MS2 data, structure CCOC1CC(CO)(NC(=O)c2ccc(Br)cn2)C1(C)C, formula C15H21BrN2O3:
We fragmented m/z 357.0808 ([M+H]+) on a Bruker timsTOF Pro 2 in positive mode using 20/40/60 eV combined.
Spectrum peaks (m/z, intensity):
>30%	357.0823 [C15H22BrN2O3+] 293.0286 [C13H14BrN2O+] 183.9399 [C6H3BrNO+] 155.9450 [C5H3BrN+] 110.0972 [C7H12N+]
5-30%	200.9662 [C6H6BrN2O+] 111.0813 [C7H11O+] 93.0706 [C7H9+]
Collision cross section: 173.9
